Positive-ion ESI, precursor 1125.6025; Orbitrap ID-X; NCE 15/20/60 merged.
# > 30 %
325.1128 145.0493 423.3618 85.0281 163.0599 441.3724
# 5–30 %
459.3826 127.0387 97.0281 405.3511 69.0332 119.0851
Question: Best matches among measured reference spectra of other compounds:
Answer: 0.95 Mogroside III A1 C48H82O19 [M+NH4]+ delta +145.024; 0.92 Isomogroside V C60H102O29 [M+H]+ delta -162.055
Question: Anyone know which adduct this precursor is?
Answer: [M+H]+
Question: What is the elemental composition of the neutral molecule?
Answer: C54H92O24
Question: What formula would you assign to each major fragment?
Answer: 163.0599 C6H11O5+; 145.0493 C6H9O4+; 127.0387 C6H7O3+; 97.0281 C5H5O2+; 85.0281 C4H5O2+; 69.0332 C4H5O+
Question: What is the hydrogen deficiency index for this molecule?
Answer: 9
Question: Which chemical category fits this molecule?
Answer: Lipids and lipid-like molecules > Steroids and steroid derivatives
Question: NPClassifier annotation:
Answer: Terpenoids / Triterpenoids
Question: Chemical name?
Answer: Siamenoside I
Question: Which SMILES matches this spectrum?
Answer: CC(CCC(OC1OC(COC2OC(CO)C(O)C(O)C2O)C(O)C(O)C1OC1OC(CO)C(O)C(O)C1O)C(C)(C)O)C1CCC2(C)C3CC=C4C(CCC(OC5OC(CO)C(O)C(O)C5O)C4(C)C)C3(C)C(O)CC12C
Question: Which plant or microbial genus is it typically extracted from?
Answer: Siraitia
